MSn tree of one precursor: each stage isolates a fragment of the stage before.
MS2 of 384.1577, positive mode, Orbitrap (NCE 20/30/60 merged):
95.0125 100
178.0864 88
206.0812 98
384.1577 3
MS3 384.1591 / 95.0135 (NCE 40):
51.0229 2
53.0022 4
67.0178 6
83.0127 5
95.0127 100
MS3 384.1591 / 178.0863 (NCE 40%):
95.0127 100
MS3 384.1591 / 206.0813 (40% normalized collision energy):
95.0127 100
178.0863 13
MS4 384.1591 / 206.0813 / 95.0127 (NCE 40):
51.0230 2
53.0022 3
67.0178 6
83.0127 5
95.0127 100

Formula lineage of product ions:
C17H26N3O5S+, minus C12H23N3O3S gives C5H3O2+
C17H26N3O5S+, minus C7H14N2O3S gives C10H12NO2+
C17H26N3O5S+, minus C6H14N2O2S gives C11H12NO3+, minus C6H9NO gives C5H3O2+
Adduct: [M+H]+
Formula: C17H25N3O5S
Smiles: O=C(NCCN1CCS(=O)(=O)CC1)C1CCCCN1C(=O)c1ccco1
